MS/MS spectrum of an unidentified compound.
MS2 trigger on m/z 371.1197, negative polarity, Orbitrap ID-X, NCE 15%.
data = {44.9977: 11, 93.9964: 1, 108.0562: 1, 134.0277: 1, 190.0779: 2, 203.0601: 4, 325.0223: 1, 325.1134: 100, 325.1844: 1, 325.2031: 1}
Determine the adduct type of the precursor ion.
[M+HCOO]-
Which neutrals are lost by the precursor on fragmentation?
CH2O2 (formic acid from the adduct) to 325.1134
Based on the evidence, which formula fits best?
C14H19FN4O2S
2D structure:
Cc1cc(F)ccc1Cn1cc(C(C)(C)NS(C)(=O)=O)nn1
